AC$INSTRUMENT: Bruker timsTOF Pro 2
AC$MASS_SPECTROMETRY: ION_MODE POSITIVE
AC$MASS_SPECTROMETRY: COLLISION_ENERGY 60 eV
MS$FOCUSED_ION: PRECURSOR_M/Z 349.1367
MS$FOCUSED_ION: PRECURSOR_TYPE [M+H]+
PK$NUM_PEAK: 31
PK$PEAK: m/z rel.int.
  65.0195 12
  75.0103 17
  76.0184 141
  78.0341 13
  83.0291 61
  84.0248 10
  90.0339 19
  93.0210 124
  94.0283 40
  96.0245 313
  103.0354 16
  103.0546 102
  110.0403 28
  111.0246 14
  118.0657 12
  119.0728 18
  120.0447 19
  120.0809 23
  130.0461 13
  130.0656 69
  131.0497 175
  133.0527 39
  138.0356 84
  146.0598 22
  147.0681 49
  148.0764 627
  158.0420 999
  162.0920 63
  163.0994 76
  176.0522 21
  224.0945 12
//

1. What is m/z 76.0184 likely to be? C5H2N+
2. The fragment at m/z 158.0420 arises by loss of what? C11H13NO2
3. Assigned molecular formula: C18H18F2N2O3
4. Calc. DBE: 10
5. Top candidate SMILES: O(C)c1cccc2c1N(C(=O)c1cc(OCC(F)F)ccn1)CCC2
6. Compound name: 1-[4-(2,2-difluoroethoxy)pyridine-2-carbonyl]-8-methoxy-1,2,3,4-tetrahydroquinoline
